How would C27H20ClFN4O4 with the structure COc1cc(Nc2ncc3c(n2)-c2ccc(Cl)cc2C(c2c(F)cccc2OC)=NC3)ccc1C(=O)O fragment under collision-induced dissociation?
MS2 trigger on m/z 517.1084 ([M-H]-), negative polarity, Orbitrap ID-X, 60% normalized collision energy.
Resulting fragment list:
30-100%: 422.0563; 457.0863
5-30%: 136.0200; 147.0560; 305.0352; 306.0427; 333.0532; 423.0640; 442.0631
0-5%: 132.0326; 332.0457; 396.0528; 406.0853; 422.1159; 437.0805; 443.0711
